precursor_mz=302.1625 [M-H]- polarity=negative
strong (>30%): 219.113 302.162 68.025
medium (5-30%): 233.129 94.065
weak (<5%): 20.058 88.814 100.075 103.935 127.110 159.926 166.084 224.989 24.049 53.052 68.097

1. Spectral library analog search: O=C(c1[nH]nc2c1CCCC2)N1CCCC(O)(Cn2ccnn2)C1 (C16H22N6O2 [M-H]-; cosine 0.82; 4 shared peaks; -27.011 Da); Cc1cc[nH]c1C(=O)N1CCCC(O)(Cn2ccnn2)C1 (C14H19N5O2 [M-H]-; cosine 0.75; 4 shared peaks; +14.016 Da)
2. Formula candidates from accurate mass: C15H21N5O2 (+0.8 ppm), C14H26ClN3O2 (-5.2 ppm), C14H25NO6 (+5.2 ppm), C13H20F3N5 (+8.9 ppm), C15H26FNO2S (+9.7 ppm); 14 CHNOPSFCl formulas within 10 ppm
3. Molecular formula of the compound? C15H21N5O2
4. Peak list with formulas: 233.129 C13H17N2O2-; 219.113 C12H15N2O2-; 68.025 C2H2N3-
5. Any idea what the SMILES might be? n1ccn(CC2(O)CCCN(C(=O)c3[nH]c(C)cc3C)C2)n1
6. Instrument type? Bruker timsTOF Pro 2
7. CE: stepped 20/40/60 eV
8. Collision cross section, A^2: 179.4
